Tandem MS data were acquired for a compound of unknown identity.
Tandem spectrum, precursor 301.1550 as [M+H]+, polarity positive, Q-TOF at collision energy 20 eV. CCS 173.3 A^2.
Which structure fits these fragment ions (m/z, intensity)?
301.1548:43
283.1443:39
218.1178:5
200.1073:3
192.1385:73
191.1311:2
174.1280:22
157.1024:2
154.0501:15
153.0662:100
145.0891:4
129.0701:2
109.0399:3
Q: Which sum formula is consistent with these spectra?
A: C17H20N2O3
Q: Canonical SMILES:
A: c1cc(CC)ccc1C1CN(C(=O)Cc2ccon2)CCO1
